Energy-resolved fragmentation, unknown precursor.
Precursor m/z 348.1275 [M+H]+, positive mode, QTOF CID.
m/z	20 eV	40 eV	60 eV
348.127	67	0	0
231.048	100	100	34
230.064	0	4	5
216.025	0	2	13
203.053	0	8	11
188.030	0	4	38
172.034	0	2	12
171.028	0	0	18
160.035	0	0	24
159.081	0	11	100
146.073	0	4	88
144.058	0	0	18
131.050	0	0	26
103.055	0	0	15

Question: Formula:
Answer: C18H21NO4S
Question: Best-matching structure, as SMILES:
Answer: COc1ccc(-c2cc(C(=O)NC3(CO)CCOC3)sc2C)cc1
